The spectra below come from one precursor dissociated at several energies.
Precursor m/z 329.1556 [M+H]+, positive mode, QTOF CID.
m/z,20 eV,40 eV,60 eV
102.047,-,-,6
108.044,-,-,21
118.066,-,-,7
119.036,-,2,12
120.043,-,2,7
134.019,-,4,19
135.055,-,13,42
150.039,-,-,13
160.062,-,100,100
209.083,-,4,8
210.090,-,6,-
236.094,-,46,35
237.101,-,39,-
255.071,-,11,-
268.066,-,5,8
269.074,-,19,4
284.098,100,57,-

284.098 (C14H14N5S+) dominates at low energy and 160.062 (C7H6N5+) at high energy.
Which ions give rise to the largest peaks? 284.098 C14H14N5S+; 269.074 C13H11N5S+; 255.071 C13H11N4S+; 237.101 C13H11N5+; 236.094 C13H10N5+; 160.062 C7H6N5+; 135.055 C5H5N5+; 134.019 C8H6S+. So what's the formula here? C16H20N6S. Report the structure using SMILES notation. CSc1ccc(C(CNc2ncnc3nc[nH]c23)N(C)C)cc1.
